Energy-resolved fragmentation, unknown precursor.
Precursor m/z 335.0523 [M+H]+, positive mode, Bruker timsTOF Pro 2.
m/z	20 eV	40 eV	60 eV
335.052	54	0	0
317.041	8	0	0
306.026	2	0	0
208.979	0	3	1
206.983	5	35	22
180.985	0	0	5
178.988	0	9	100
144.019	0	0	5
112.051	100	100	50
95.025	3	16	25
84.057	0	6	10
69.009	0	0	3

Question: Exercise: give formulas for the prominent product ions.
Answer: 206.983 C8H3ClF3O+; 178.988 C7H3ClF3+
Question: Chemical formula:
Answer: C12H10ClF3N4O2
Question: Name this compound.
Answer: N-[2-(5-amino-1,3,4-oxadiazol-2-yl)ethyl]-3-chloro-5-(trifluoromethyl)benzamide
Question: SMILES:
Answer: Nc1nnc(CCNC(=O)c2cc(Cl)cc(C(F)(F)F)c2)o1
